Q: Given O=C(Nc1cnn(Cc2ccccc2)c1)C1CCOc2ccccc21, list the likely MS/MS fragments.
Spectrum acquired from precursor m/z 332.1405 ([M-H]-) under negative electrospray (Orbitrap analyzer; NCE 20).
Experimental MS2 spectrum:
{332.1404, 100.0} "C20H18N3O2-",{159.0447, 68.4} "C10H7O2-",{133.0654, 49.3} "C9H9O-",{81.0328, 9.3} "C3H3N3-",{172.0875, 6.9} "C10H10N3-",{198.0668, 4.9} "C11H8N3O-",{107.0124, 4.2} "C4HN3O-"
